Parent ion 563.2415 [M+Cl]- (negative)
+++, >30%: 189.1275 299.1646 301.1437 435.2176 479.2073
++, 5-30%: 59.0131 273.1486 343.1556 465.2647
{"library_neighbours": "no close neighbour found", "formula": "C30H40O8", "class": "Lipids and lipid-like molecules > Steroids and steroid derivatives", "groups": "carboxylic acid; ketone; alcohol; steroid-type tetracycle", "smiles": "CC(CC(=O)CC(C)C1CC(=O)C2(C)C3=C(C(=O)C(O)C12C)C1(C)CCC(=O)C(C)(C)C1CC3=O)C(=O)O", "name": "Deacetyl ganoderic acid F", "instrument": "Orbitrap ID-X", "collision_energy": "NCE 60"}
